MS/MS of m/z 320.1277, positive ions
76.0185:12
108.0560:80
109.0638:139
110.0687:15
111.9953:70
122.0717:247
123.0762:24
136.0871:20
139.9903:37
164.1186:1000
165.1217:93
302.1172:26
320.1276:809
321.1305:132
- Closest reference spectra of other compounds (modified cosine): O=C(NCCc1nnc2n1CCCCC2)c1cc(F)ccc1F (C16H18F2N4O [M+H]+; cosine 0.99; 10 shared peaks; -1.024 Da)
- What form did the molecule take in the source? [M+H]+
- Predicted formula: C15H18ClN5O
- Exercise: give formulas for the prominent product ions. 164.1186 C9H14N3+; 122.0717 C6H8N3+; 108.0560 C5H6N3+
- Precursor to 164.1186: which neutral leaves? C6H5ClN2O
- Write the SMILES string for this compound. O=C(NCCc1nnc2n1CCCCC2)c1cncc(Cl)c1
- Instrument: Bruker timsTOF Pro 2
- Energy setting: stepped 20/40/60 eV
- CCS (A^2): 179.0
